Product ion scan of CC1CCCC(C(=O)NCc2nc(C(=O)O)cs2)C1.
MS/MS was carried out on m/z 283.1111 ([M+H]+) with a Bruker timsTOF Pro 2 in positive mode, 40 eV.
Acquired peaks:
97.1016 999 C7H13+
111.9858 178 C4H2NOS+
129.9955 25 C4H4NO2S+
141.0123 377 C5H5N2OS+
141.9960 226 C5H4NO2S+
159.0225 55 C5H7N2O2S+
225.0827 21
227.0860 113 C10H15N2O2S+
242.1090 438 C11H18N2O2S+
